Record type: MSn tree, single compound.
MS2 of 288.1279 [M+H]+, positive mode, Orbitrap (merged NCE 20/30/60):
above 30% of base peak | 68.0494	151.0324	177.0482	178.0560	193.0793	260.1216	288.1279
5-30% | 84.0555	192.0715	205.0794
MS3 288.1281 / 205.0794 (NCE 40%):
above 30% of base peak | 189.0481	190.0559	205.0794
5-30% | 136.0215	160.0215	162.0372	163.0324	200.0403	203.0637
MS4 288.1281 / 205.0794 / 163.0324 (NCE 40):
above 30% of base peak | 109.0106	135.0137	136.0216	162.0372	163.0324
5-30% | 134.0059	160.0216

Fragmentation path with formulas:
C14H18N5S+, minus C3H5N3 gives C11H13N2S+, minus C3H6 gives C8H7N2S+
Empirical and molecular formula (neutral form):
C14H17N5S
Report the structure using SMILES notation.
CC(C)c1nc2ccc(NCc3cnnn3C)cc2s1
What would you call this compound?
N-[(1-methyl-1H-1,2,3-triazol-5-yl)methyl]-2-(propan-2-yl)-1,3-benzothiazol-6-amine
